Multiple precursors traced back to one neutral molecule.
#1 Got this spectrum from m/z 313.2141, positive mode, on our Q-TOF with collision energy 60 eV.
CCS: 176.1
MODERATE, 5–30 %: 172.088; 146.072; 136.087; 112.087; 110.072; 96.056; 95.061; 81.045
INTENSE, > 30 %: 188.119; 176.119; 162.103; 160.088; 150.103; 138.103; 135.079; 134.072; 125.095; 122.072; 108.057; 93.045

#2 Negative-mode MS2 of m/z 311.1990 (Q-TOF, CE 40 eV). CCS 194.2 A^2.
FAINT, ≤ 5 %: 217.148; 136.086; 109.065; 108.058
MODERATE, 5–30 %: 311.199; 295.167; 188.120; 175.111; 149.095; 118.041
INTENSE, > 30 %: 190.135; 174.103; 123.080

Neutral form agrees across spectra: 312.2068 from 313.2141 as [M+H]+, 312.2063 from 311.1990 as [M-H]-.
formula: C17H24N6
fragments: from the [M-H]- precursor, 295.167 C16H19N6-; 190.135 C11H16N3-; 188.120 C11H14N3-; 174.103 C10H12N3-; 123.080 C6H9N3-
smiles: CC(C)c1n[nH]c(C2CN(c3nccnc3C)CC2C2CC2)n1
